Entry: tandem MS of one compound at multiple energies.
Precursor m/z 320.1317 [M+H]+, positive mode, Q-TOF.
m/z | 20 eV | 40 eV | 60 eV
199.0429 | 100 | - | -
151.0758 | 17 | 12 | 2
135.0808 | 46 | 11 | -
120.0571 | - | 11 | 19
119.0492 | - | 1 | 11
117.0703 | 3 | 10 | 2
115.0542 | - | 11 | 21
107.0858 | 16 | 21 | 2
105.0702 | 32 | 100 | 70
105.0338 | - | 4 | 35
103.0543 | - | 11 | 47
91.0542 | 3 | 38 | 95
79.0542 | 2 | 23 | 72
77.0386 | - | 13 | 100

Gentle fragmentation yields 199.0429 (C9H11O3S+) as the main ion, while stronger fragmentation makes 77.0386 (C6H5+) the main ion.
Molecular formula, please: C17H21NO3S
Deduced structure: c1cccc(CCNS(=O)(=O)c2ccc(OC)c(C)c2C)c1
